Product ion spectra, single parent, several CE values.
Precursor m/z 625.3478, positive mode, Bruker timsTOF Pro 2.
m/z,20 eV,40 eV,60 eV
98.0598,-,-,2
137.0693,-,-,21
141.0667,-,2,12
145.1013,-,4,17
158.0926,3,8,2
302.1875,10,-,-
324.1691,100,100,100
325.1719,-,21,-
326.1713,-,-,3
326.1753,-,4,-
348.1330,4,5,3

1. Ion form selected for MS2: [2M+Na]+
2. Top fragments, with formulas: 324.1691 C17H23N3NaO2+, 145.1013 C11H13+, 137.0693 C5H10N2NaO+
3. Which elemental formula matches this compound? C17H23N3O2
4. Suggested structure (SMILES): CC(NC(=O)N1CCC(C(N)=O)C1)c1ccc2c(c1)CCC2
5. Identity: N1-[1-(2,3-dihydro-1H-inden-5-yl)ethyl]pyrrolidine-1,3-dicarboxamide
